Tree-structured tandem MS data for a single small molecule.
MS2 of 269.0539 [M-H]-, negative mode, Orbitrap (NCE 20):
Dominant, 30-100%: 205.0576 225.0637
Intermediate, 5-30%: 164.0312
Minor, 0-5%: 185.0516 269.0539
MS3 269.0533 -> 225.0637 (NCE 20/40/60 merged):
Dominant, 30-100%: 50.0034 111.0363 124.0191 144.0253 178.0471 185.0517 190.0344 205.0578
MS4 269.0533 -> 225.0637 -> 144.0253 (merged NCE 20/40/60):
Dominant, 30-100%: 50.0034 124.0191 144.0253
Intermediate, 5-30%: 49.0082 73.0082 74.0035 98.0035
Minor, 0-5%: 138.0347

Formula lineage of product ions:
C12H8F3N2O2- -(CO2)-> C11H8F3N2-
{"formula": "C12H9F3N2O2", "smiles": "Cc1nn(-c2cccc(F)c2)c(C(F)F)c1C(=O)O"}
